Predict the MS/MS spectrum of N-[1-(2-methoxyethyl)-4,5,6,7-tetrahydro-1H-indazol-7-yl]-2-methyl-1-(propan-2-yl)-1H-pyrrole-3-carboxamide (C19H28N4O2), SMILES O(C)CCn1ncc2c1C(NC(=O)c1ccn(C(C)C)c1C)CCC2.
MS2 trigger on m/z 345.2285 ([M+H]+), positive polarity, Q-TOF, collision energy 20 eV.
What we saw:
No.,m/z,INTENSITY,Annotation
1,150.092,184,C9H12NO+
2,167.118,70,C9H15N2O+
3,179.119,999,C10H15N2O+
4,345.229,301,C19H29N4O2+
Ion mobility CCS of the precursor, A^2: 189.9
